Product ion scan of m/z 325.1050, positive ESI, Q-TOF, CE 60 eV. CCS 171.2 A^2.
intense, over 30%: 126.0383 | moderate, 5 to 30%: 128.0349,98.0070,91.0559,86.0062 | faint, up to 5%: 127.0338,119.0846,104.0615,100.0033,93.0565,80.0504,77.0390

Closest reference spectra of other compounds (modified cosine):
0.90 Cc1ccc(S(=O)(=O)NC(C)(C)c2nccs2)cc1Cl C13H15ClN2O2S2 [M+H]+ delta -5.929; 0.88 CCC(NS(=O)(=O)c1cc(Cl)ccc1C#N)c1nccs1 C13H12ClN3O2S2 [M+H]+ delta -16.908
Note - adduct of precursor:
[M+H]+
Formula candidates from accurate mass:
C12H19ClF2N4S (-3.0 ppm), C15H20N2O2S2 (+3.4 ppm), C17H18F2O2S (-5.7 ppm); 74 CHNOPSFCl formulas within 10 ppm
Which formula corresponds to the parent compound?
C15H20N2O2S2
Precursor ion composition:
C15H21N2O2S2+
In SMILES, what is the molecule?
Cc1cc(C)c(S(=O)(=O)NC(C)(C)c2nccs2)c(C)c1
